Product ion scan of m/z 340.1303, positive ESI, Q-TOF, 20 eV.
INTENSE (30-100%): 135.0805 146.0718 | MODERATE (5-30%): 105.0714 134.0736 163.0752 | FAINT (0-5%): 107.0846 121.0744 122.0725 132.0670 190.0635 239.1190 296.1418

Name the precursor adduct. [M+H]+
Assign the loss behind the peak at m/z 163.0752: C8H7N3O2
Formula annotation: C18H17N3O4
Resolved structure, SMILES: Cc1ccc(C)c(OCC(=O)Nc2cccc(-c3noc(=O)[nH]3)c2)c1
